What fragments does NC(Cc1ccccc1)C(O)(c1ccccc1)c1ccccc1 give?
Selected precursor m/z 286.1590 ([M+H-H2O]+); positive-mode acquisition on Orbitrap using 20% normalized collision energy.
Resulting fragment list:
faint, 0-5%: 106.065,269.133 | moderate, 5-30%: 91.054,167.086 | intense, 30-100%: 195.104,286.159
